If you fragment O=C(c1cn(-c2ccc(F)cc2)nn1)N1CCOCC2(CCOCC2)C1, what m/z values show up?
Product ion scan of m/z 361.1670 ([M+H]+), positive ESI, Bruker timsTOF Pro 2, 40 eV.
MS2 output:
81.0704 42
122.0408 69
136.0560 44
154.1229 54
162.0353 143
162.0721 60
164.0511 999
170.1177 50
